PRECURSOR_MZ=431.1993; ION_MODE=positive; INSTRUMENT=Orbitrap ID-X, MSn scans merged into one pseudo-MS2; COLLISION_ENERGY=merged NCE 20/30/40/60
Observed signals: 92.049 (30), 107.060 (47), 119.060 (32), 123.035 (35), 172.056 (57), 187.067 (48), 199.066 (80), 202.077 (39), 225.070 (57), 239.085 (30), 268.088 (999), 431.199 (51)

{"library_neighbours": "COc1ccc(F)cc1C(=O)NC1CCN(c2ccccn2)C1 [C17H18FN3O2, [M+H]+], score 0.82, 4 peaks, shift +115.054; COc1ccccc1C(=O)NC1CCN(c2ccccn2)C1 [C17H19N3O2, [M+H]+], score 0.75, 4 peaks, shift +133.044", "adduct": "[M+H]+", "formula": "C24H23FN6O", "precursor_ion": "C24H24FN6O+", "name": "1-[1-(4-FLUOROPHENYL)-3-METHYL-5-(1H-PYRROL-1-YL)-1H-PYRAZOLE-4-CARBONYL]-4-(PYRIDIN-2-YL)PIPERAZINE", "smiles": "Cc1nn(-c2ccc(F)cc2)c(-n2cccc2)c1C(=O)N1CCN(c2ccccn2)CC1"}
